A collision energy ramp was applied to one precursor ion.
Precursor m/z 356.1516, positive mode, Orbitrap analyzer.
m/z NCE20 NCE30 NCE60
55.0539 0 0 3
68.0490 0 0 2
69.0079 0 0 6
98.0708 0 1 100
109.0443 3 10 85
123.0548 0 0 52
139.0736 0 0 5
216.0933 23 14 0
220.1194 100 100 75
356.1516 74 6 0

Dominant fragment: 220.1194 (C10H14N5O+) at low energy, 98.0708 (C4H8N3+) at high energy.
Question: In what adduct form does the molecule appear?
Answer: [M+H]+
Question: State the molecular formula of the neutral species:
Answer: C18H18FN5O2
Question: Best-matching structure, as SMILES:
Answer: c1cc(CC(=O)Nc2cc(C)nn2-c2nc(=O)c(C)c(C)[nH]2)ccc1F
